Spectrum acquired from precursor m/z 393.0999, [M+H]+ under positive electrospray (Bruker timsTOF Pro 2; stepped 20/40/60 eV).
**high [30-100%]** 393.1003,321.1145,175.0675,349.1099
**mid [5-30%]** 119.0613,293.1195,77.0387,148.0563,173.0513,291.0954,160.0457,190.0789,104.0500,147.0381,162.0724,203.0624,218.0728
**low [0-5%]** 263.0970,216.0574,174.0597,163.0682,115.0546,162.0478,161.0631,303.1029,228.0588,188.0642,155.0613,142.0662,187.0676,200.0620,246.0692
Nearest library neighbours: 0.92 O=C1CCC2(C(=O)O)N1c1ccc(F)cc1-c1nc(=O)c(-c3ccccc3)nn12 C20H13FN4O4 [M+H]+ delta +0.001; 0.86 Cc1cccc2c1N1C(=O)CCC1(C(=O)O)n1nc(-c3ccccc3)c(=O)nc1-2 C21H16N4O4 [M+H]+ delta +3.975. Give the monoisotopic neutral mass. 392.0921. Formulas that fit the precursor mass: C20H13FN4O4 (+1.4 ppm), C12H26ClN2O6PS (-2.9 ppm), C14H22FN4O2PS2 (+5.2 ppm); 184 CHNOPSFCl formulas within 10 ppm. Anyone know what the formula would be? C20H13FN4O4. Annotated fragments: 349.1099 C19H14FN4O2+; 321.1145 C18H14FN4O+; 293.1195 C17H14FN4+; 162.0724 C10H9FN+; 148.0563 C9H7FN+; 77.0387 C6H5+. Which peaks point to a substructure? 77.0387 = phenyl. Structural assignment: O=C1CCC2(C(=O)O)N1c1cc(F)ccc1-c1nc(=O)c(-c3ccccc3)nn12.
